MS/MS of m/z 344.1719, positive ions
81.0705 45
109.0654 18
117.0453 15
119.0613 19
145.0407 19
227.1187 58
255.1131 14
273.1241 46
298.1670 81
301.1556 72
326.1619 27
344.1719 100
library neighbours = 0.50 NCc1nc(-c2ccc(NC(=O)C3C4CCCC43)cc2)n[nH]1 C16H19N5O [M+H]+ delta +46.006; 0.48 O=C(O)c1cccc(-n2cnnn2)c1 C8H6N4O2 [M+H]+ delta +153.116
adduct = [M+H]+
neutral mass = 343.1644
candidate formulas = C17H21N5O3 (+0.5 ppm), C13H25F3N3O2P (+2.8 ppm), C10H26N5O6P (+7.4 ppm), C13H27ClFN3O4 (-8.1 ppm); 41 CHNOPSFCl formulas within 10 ppm
formula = C17H21N5O3
fragments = 326.1619 C17H20N5O2+, 298.1670 C16H20N5O+, 81.0705 C6H9+
groups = carboxylic acid; amide; benzene ring
smiles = CCn1nnnc1-c1cccc(NC(=O)C2CCC(C(=O)O)CC2)c1
instrument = Bruker timsTOF Pro 2
collision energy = 20/40/60 eV combined
ccs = 191.7
